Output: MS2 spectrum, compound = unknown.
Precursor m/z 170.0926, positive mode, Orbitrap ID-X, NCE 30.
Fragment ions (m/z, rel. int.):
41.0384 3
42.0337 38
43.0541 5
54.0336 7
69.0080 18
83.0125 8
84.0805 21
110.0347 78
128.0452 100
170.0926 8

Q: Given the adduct [M+H]+, what is the neutral mass? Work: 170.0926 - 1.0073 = 169.0853 Da.
We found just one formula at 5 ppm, C7H11N3O2, with +1.2 ppm error and RDBE 4.
Given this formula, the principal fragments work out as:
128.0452 C4H6N3O2+, loss of propene (C3H6)
110.0347 C4H4N3O+, loss of C3H8O
43.0541 C3H7+, loss of C4H5N3O2
Fragments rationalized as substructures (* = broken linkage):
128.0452 *n1nnc(C(=O)O)c1C
110.0347 *C(=O)c1nnn(*)c1C
Annotated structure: 5-methyl-1-(propan-2-yl)-1H-1,2,3-triazole-4-carboxylic acid (C7H11N3O2), Cc1c(C(=O)O)nnn1C(C)C
